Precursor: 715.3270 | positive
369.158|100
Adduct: [2M+Na]+
Formula: C22H22N2O2
Instrument: Bruker timsTOF Pro 2
Collision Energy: 40 eV
Ccs: 264.3
